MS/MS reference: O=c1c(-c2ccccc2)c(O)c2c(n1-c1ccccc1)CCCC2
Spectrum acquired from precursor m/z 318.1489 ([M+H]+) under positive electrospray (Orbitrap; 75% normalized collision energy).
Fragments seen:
strong (>30%): 91.054 118.065 [C8H8N+] 130.065 [C9H8N+] 141.069 182.060 [C12H8NO+] 196.075 [C13H10NO+] 197.096 198.091 [C13H12NO+] 200.107 [C13H14NO+] 318.149 [C21H20NO2+]
medium (5-30%): 89.038 95.049 103.054 115.054 132.080 144.080 154.077 168.080 [C12H10N+]
